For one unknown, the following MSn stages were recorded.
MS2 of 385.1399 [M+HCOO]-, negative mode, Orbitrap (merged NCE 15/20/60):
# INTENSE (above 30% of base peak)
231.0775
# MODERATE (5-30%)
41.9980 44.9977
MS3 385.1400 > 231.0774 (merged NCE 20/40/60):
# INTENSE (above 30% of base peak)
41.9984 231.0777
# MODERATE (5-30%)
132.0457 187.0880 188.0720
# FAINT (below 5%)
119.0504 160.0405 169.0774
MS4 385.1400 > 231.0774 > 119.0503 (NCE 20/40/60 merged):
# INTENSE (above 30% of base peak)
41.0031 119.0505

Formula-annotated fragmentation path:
C20H21N2O6- -(C8H10O3)-> C12H11N2O3- -(C4H4N2O2)-> C8H7O-
Which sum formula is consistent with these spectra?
C19H20N2O4
Proposed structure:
CC(NC(=O)OCc1ccccc1)C(=O)NCC(=O)c1ccccc1
Give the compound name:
[1-(2-oxo-2-phenyl-ethylcarbamoyl)-ethyl]-carbamic acid benzyl ester
